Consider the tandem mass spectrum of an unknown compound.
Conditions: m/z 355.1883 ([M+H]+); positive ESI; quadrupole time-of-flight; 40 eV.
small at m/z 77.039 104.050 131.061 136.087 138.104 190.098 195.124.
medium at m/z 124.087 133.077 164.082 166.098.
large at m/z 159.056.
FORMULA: C18H22N6O2
SMILES: Cc1ccc2ncc(C(=O)N(C)CC3OCCC3c3nc(C)n[nH]3)n2c1
